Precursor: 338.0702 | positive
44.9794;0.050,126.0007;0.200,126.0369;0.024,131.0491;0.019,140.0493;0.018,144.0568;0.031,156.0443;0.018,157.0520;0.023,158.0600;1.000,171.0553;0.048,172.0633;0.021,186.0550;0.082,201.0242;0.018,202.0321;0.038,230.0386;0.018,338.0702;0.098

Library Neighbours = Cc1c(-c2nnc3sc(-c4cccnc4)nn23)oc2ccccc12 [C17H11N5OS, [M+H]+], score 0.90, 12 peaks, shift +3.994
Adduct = [M+H]+
Formula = C16H11N5O2S
Smiles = Cc1cc(-c2nn3c(-c4oc5ccccc5c4C)nnc3s2)no1
Instrument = Orbitrap ID-X
Collision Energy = NCE 45
